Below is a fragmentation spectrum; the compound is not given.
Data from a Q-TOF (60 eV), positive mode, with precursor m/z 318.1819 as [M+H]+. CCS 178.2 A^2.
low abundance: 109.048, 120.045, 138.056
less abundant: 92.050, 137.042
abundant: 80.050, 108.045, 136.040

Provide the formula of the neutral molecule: C17H23N3O3. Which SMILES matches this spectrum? CCOc1nc(C)ccc1C(=O)N1CCCC2C(=O)N(C)CC21. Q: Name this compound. (4aR,7aS)-1-(2-ethoxy-6-methylpyridine-3-carbonyl)-6-methyl-octahydro-1H-pyrrolo[3,4-b]pyridin-5-one.
